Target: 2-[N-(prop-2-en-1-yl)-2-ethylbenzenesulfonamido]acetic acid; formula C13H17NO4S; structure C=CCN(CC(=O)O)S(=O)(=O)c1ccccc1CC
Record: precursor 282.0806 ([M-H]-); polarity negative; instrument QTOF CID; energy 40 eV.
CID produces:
> 30 %: 169.0325 [C8H9O2S-] | 5–30 %: 105.0700 [C8H9-], 224.0753 [C11H14NO2S-] | ≤ 5 %: 63.9615 [O2S-], 121.0661
